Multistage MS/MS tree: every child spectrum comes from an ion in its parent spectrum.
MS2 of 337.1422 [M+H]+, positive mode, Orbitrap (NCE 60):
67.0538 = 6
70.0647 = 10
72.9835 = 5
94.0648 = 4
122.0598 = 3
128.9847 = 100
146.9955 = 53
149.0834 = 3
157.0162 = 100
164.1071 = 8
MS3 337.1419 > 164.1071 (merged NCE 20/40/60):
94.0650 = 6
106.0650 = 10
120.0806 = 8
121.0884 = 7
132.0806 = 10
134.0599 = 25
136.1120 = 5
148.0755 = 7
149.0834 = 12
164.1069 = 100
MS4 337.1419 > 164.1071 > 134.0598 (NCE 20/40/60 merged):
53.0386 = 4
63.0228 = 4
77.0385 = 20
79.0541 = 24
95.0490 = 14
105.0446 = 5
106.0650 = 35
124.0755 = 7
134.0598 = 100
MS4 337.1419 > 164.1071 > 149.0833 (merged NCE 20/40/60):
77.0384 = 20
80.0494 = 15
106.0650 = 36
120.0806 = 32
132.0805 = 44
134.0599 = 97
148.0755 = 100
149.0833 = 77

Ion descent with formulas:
C16H22ClN4O2+ -(C6H8ClN3O)-> C10H14NO+ -(C2H6)-> C8H8NO+
C16H22ClN4O2+ -(C6H8ClN3O)-> C10H14NO+ -(CH3)-> C9H11NO+
Formula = C16H21ClN4O2
Smiles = CCn1ncc(Cl)c1C(=O)N1CCCC1c1cc(C(C)C)no1
Name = 5-[1-(4-CHLORO-1-ETHYL-1H-PYRAZOLE-5-CARBONYL)PYRROLIDIN-2-YL]-3-(PROPAN-2-YL)-1,2-OXAZOLE
